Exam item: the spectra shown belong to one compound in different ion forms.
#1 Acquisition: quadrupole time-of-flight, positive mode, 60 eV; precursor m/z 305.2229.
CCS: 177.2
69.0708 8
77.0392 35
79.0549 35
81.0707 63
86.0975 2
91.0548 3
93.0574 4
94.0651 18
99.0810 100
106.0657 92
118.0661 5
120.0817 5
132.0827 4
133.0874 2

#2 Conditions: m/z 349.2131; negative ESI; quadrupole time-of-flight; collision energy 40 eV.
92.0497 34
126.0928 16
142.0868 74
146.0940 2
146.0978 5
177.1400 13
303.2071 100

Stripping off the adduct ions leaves 304.2156 from 305.2229 as [M+H]+, 304.2149 from 349.2131 as [M+HCOO]-.
Which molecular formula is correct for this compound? C18H28N2O2. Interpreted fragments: from the [M+H]+ precursor, 106.0657 C7H8N+; 99.0810 C6H11O+; 81.0707 C6H9+; 79.0549 C6H7+; 77.0392 C6H5+. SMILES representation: CC(C)C(CNC(=O)C1CCOCC1C)Nc1ccccc1.
